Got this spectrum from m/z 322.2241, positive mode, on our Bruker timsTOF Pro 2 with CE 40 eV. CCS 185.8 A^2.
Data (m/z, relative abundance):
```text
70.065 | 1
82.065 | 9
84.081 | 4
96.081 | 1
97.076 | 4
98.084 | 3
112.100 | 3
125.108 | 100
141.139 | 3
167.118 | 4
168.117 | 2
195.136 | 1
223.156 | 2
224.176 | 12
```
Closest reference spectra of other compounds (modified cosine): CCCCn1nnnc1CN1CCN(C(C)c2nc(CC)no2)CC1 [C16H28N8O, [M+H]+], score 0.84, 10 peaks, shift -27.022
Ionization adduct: [M+H]+
Which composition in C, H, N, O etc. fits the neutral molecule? C16H27N5O2
SMILES: CCc1nnc(C(C)N2CCN(CCC(=O)NC3CC3)CC2)o1
